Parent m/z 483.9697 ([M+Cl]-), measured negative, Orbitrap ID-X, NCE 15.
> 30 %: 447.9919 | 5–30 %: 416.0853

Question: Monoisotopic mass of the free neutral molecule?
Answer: 449.0003
Question: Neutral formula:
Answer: C15H17ClIN3O3
Question: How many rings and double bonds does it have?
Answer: 8
Question: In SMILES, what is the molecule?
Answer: C=CC(=O)N1CCN(C(=O)CNc2cc(I)c(Cl)cc2O)CC1
Question: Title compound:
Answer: K-Ras(G12C) inhibitor 12
